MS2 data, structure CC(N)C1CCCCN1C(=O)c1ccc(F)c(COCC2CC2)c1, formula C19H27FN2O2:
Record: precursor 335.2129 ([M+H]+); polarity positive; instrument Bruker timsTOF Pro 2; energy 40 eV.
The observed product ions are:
<pre>
MZ=84.082|INT=3 (C5H10N+)
MZ=93.071|INT=2
MZ=95.087|INT=22 (C7H11+)
MZ=109.046|INT=17 (C7H6F+)
MZ=112.113|INT=34 (C7H14N+)
MZ=137.040|INT=100 (C8H6FO+)
MZ=152.052|INT=5 (C8H7FNO+)
MZ=207.082|INT=64 (C12H12FO2+)
MZ=318.187|INT=29 (C19H25FNO2+)
</pre>
Collision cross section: 190.1
